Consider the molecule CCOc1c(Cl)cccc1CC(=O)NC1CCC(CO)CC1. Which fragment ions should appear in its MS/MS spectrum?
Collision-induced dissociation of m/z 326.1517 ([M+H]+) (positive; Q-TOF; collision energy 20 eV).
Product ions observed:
95.086 11 C7H11+
130.123 72 C7H16NO+
169.006 47 C8H6ClO2+
197.037 28 C10H10ClO2+
214.064 25 C10H13ClNO2+
326.153 100 C17H25ClNO3+
